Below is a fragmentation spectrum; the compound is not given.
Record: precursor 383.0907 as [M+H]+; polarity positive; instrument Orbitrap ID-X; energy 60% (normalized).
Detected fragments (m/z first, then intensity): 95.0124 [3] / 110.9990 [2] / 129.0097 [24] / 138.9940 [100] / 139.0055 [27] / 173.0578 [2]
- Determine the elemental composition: C19H15ClN4O3
- Which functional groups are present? amide; aniline nitrogen; nitrile; benzene ring; piperazine; furan; aryl chloride
- SMILES: N#Cc1nc(-c2ccco2)oc1N1CCN(C(=O)c2cccc(Cl)c2)CC1
